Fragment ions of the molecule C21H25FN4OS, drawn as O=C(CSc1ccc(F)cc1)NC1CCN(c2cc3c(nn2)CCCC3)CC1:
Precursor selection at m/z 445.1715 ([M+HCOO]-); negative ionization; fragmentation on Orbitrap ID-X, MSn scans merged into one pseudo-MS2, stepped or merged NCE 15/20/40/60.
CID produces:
s (30-100%)	44.998	141.017 [C7H6FS-]
m (5-30%)	95.029	257.140 [C14H17N4O-]	399.164 [C21H24FN4OS-]
w (0-5%)	127.001
